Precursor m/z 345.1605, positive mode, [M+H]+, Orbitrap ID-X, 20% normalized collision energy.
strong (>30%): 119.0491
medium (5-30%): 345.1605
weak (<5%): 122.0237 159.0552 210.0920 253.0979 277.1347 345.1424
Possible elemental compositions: C11H25FN4O5S (+0.7 ppm), C22H20N2O2 (+2.2 ppm), C21H25ClO2 (-3.2 ppm), C16H22F2N2O4 (-4.5 ppm); 32 CHNOPSFCl formulas within 5 ppm
Formula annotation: C22H20N2O2
Major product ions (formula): 277.1347 C18H17N2O+, 119.0491 C8H7O+
Best-matching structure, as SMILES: Cc1ccc(C2=NN(C(=O)c3ccccc3C)C(c3ccco3)C2)cc1
Compound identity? 5-(2-furyl)-1-(2-methylbenzoyl)-3-(4-methylphenyl)-4,5-dihydro-1H-pyrazole
